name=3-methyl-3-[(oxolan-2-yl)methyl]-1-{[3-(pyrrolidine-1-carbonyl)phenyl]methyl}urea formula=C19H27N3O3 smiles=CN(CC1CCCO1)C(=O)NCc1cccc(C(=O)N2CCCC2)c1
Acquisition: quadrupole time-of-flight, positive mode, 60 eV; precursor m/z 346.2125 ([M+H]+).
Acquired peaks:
67.0543 28 C5H7+
68.0496 16 C4H6N+
70.0653 49 C4H8N+
82.0649 9 C5H8N+
83.0496 9 C5H7O+
83.0731 15 C5H9N+
85.0650 62 C5H9O+
86.0599 6 C4H8NO+
89.0383 19 C7H5+
91.0544 100 C7H7+
98.0966 59 C6H12N+
114.0913 7 C6H12NO+
116.1075 60 C6H14NO+
119.0496 59 C8H7O+
132.0442 7 C8H6NO+
160.0400 36 C9H6NO2+
Collision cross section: 181.2
